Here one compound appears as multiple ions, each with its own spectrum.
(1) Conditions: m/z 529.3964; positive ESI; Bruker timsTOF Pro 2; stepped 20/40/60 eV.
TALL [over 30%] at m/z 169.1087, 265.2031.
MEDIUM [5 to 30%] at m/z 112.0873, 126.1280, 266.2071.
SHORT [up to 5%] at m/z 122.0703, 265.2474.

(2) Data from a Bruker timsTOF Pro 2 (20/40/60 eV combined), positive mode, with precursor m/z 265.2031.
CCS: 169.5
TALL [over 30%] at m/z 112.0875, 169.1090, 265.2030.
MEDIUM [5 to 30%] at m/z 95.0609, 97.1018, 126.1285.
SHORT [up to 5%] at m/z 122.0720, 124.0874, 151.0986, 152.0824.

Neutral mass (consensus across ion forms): 264.1946 from 529.3964 as [2M+H]+; 264.1958 from 265.2031 as [M+H]+
{"formula": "C14H24N4O", "fragments": "from the [2M+H]+ precursor, 265.2031 C14H25N4O+; 169.1087 C7H13N4O+; 126.1280 C8H16N+; 122.0703 C6H8N3+; 112.0873 C5H10N3+", "smiles": "Cc1n[nH]c(C)c1NC(=O)CNC1CCCC1(C)C"}
